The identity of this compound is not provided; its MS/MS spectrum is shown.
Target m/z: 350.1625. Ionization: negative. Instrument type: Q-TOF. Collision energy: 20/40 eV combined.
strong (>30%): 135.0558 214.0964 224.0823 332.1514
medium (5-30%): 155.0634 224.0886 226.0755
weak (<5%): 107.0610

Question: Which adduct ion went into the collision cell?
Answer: [M-H]-
Question: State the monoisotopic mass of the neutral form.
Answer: 351.1695
Question: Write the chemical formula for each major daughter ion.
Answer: 226.0755 C11H8N5O-; 155.0634 C10H7N2-; 107.0610 C6H7N2-
Question: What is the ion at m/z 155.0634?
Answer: C10H7N2-
Question: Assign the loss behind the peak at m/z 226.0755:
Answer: C8H12O
Question: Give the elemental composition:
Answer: C19H21N5O2
Question: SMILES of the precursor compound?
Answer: Cc1c(C(=O)NC2CC(O)C2n2cccn2)cnn1Cc1ccccc1
